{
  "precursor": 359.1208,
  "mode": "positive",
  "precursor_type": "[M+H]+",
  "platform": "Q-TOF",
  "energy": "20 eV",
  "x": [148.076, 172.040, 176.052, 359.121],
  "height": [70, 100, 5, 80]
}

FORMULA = C19H16F2N2O3
SMILES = O=C(NCCc1ccccc1OC(F)F)c1c[nH]c(=O)c2ccccc12
